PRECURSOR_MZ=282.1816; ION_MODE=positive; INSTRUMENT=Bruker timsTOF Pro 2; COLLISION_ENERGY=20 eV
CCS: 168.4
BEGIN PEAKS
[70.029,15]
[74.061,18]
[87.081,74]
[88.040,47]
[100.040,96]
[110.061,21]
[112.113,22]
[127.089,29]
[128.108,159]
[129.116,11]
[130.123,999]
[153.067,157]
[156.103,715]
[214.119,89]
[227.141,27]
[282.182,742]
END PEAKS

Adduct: [M+H]+
Candidate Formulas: C14H23N3O3 (+1.4 ppm), C12H25F2N3S (+2.1 ppm), C9H24ClN7O (+4.4 ppm), C8H24N7O2P (+5.0 ppm), C14H23F4N (-8.3 ppm); 10 CHNOPSFCl formulas within 10 ppm
Formula: C14H23N3O3
Fragments: 156.103 C8H14NO2+; 130.123 C7H16NO+; 128.108 C7H14NO+
Smiles: CCc1noc(C)c1NC(=O)N1CCOC(C)(CC)C1
